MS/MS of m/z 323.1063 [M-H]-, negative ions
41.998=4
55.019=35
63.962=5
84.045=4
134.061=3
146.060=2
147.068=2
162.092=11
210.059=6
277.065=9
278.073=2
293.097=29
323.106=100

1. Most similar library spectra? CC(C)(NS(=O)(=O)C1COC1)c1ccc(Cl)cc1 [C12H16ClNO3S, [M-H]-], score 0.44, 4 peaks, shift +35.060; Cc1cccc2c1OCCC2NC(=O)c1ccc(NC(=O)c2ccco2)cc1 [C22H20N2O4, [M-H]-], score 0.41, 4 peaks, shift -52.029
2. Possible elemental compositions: C16H13FN6O (+0.3 ppm), C13H22FO6P (-0.7 ppm), C15H20N2O4S (-2.5 ppm); 30 CHNOPSFCl formulas within 5 ppm
3. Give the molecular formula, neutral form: C15H20N2O4S
4. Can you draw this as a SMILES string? CN1CCCc2ccc(S(=O)(=O)NC(=O)C3(C)COC3)cc21
5. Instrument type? Orbitrap ID-X
6. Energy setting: stepped or merged NCE 20/45/60
